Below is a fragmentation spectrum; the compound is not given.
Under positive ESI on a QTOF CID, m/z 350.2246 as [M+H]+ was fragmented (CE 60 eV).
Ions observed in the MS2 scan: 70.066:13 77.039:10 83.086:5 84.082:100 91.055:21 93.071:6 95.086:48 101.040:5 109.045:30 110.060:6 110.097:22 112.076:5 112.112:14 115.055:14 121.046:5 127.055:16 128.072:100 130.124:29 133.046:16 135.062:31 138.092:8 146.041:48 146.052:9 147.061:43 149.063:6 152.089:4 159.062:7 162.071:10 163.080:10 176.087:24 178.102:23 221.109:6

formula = C19H28FN3O2
groups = alcohol, tertiary amine, urea, benzene ring, piperidine, pyrrolidine, aryl fluoride
smiles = N1(C(=O)NC2CCN(C)C2c2ccc(F)cc2)CCCCC1CCO
name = N-[2-(4-fluorophenyl)-1-methylpyrrolidin-3-yl]-2-(2-hydroxyethyl)piperidine-1-carboxamide
